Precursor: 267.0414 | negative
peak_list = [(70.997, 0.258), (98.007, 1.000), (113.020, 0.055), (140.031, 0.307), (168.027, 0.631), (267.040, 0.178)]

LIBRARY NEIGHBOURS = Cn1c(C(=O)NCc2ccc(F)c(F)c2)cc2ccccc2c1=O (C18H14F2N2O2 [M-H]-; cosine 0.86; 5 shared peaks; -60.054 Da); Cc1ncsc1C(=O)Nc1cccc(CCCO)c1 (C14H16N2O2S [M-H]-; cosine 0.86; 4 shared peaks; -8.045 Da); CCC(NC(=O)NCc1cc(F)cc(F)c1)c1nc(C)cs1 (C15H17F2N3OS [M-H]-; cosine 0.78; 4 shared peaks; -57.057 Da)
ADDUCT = [M-H]-
NEUTRAL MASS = 268.0482
FORMULA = C12H10F2N2OS
GROUPS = amide; benzene ring; thiazole; aryl fluoride
SMILES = Cc1ncsc1C(=O)NCc1cc(F)cc(F)c1
INSTRUMENT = Bruker timsTOF Pro 2
COLLISION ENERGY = 20 eV
CCS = 157.0
